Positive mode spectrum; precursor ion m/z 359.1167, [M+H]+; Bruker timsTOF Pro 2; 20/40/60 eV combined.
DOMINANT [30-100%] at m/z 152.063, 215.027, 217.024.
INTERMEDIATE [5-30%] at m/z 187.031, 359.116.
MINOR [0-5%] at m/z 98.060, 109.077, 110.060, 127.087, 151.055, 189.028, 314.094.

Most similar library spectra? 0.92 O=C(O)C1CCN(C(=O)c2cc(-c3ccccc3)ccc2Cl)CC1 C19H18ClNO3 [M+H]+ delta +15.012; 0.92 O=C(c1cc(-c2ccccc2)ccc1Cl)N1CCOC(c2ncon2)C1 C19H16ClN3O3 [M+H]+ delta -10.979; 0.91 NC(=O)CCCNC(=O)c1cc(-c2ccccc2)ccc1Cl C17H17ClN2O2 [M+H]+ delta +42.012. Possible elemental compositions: C11H19N8O2PS (+1.4 ppm), C19H19ClN2O3 (+2.8 ppm), C12H21F2N2O6P (-3.1 ppm), C14H19ClF4N2O2 (+6.4 ppm), C13H26O7S2 (-7.2 ppm); 105 CHNOPSFCl formulas within 10 ppm. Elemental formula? C19H19ClN2O3. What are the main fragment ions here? 215.027 C13H8ClO+; 187.031 C12H8Cl+; 152.063 C12H8+. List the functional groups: amide; alcohol; benzene ring; piperidine; aryl chloride. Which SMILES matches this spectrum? NC(=O)C1(O)CCN(C(=O)c2cc(-c3ccccc3)ccc2Cl)CC1.
